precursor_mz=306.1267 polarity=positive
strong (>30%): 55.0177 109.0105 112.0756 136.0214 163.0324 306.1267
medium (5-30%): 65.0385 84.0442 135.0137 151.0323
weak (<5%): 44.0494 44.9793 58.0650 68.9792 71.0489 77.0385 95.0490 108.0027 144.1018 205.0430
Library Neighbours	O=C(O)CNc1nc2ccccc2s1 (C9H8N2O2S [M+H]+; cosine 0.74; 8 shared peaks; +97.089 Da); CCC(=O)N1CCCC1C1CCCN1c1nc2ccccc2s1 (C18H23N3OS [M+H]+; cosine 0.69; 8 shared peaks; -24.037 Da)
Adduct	[M+H]+
Candidate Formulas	C12H23ClF3NS (+0.8 ppm), C15H19N3O2S (-1.2 ppm), C12H17F2N3O4 (+2.3 ppm), C8H16FN9OS (+3.8 ppm); 22 CHNOPSFCl formulas within 5 ppm
Formula	C15H19N3O2S
Fragments	163.0324 C8H7N2S+, 136.0214 C7H6NS+, 55.0177 C3H3O+
Diagnostic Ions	77.0385 = phenyl
Smiles	COCCCNC(=O)C1CN(c2nc3ccccc3s2)C1
Instrument	Orbitrap ID-X, MSn scans merged into one pseudo-MS2
Collision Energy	stepped or merged NCE 20/40/45/60
